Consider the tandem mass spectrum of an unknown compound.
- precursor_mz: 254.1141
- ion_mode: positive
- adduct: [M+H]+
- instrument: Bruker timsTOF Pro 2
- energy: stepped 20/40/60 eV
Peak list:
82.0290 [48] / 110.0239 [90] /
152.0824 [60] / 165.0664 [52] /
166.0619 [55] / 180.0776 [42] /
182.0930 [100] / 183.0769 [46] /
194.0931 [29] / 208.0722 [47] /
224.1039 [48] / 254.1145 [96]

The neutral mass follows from [M+H]+ as 254.1141 - 1.0073 = 253.1068 Da.
Q: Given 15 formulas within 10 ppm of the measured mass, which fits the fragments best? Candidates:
C11H15N3O4 +2.2 ppm, 100%
C9H17F2N3OS +3.1 ppm, 31%
C6H16ClN7O2 +5.6 ppm, 78%
C9H12FN7O -7.6 ppm, 18%
C12H16FN3S +7.6 ppm, 8%
C11H15N3O4 explains the most fragment signal, so it is taken as the formula (+2.2 ppm, 6 rings plus double bonds).
Fragment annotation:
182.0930 C8H12N3O2+, loss of C3H4O2
166.0619 C7H8N3O2+, loss of C4H8O2
165.0664 C8H9N2O2+, loss of C3H7NO2
152.0824 C7H10N3O+, loss of C4H6O3
110.0239 C5H4NO2+, loss of C6H12N2O2
Structure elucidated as COCc1nocc1C(=O)NC1CN(C(C)=O)C1; its formula is C11H15N3O4.
